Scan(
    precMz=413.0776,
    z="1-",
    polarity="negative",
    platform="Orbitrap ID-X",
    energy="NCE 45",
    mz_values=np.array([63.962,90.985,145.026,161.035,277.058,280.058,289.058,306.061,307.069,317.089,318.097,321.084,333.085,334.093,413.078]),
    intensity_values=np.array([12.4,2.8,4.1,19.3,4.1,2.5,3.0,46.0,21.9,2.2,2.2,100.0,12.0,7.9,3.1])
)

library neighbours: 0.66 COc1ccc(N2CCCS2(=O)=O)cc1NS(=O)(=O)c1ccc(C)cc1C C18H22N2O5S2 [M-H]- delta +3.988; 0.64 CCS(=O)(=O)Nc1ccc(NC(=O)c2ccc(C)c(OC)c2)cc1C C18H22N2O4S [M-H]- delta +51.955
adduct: [M-H]-
formula: C18H17F3N2O4S
precursor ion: C18H16F3N2O4S-
rdbe: 10
smiles: COc1ccc(N2CCCS2(=O)=O)cc1NC(=O)c1cccc(C(F)(F)F)c1
